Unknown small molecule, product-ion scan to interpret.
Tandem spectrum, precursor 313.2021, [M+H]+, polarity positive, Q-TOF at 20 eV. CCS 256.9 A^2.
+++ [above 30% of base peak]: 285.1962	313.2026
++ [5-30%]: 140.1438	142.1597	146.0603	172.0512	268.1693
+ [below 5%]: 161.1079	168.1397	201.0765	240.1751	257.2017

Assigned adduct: [M+H]+. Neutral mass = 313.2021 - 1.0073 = 312.1948 Da.
Candidates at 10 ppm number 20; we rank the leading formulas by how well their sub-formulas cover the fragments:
C18H24N4O -0.6 ppm, 100%
C10H26ClFN8 -1.5 ppm, 90%
C10H28N6O3S +1.5 ppm, 74%
C8H22F2N10O +0.7 ppm, 72%
Discriminating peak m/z 168.1397: C18H24N4O explains as C10H18NO+; C10H26ClFN8 has no candidate.
With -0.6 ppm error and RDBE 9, C18H24N4O fits the fragments better than the alternatives.
Here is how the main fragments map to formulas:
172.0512 C9H6N3O+, loss of C9H19N
142.1597 C9H20N+, loss of C9H5N3O
140.1438 C9H18N+, loss of C9H7N3O
Compound: c1cccc(-c2[nH]nnc2C(=O)N2CCCC(CC(C)C)C2)c1; Formula: C18H24N4O
